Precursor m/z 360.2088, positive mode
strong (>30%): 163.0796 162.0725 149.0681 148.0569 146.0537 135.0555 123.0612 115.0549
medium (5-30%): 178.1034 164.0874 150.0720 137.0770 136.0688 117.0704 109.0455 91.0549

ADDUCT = [M+H]+
FORMULA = C20H26FN3O2
FRAGMENTS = 178.1034 C11H13FN+, 163.0796 C10H10FN+, 162.0725 C10H9FN+, 148.0569 C9H7FN+, 146.0537 C10H7F+, 137.0770 C9H10F+, 135.0555 C7H7N2O+, 123.0612 C8H8F+
SMILES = Cc1cc(C2CN(Cc3noc(C4CCCCC4)n3)CCO2)ccc1F
INSTRUMENT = Bruker timsTOF Pro 2
COLLISION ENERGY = 60 eV
CCS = 197.4
